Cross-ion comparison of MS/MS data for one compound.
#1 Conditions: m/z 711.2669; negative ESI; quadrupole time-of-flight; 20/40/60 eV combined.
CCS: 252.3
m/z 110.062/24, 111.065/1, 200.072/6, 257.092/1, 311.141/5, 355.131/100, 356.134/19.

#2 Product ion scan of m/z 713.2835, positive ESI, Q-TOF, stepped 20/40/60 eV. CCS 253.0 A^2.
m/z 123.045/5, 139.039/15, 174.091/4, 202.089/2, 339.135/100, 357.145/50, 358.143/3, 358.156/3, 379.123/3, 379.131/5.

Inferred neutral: 356.1371 from 711.2669 as [2M-H]-; 356.1381 from 713.2835 as [2M+H]+
Question: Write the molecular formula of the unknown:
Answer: C19H20N2O5
Question: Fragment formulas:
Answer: from the [2M+H]+ precursor, 357.145 C19H21N2O5+, 339.135 C19H19N2O4+, 174.091 C11H12NO+, 139.039 C7H7O3+, 123.045 C7H7O2+
Question: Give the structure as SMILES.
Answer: Cc1oc(CNC(=O)Cc2ccc(N3CCCC3=O)cc2)cc1C(=O)O
